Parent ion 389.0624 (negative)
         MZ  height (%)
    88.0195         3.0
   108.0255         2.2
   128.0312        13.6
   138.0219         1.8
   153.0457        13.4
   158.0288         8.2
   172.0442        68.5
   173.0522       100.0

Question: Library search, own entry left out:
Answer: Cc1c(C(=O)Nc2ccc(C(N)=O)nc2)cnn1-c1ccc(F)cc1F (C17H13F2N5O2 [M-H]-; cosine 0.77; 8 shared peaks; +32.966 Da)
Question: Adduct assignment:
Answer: [M-H]-
Question: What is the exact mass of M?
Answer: 390.0695
Question: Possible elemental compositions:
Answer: C18H13ClF2N4O2 (+0.4 ppm), C14H11F5N6S (+2.7 ppm), C14H15FN2O10 (-3.6 ppm), C15H13F3N2O7 (+5.6 ppm); 208 CHNOPSFCl formulas within 10 ppm
Question: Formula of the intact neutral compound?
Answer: C18H13ClF2N4O2
Question: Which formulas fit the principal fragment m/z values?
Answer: 173.0522 C10H6FN2-; 153.0457 C10H5N2-
Question: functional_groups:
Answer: amide; benzene ring; pyrazole; aryl fluoride; aryl chloride
Question: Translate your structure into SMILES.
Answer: Cc1cc(C(=O)Nc2ccc(C(N)=O)c(Cl)c2)nn1-c1ccc(F)cc1F
Question: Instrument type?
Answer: Bruker timsTOF Pro 2
Question: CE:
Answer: 60 eV
Question: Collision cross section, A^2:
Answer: 197.3
